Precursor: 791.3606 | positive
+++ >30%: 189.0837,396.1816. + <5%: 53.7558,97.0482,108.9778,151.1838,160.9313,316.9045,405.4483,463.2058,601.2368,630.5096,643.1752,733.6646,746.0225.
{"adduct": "[2M+H]+", "formula": "C21H22FN5O2", "precursor_ion": "C42H45F2N10O4+", "instrument": "Bruker timsTOF Pro 2", "collision_energy": "60 eV", "ccs": "271.2"}
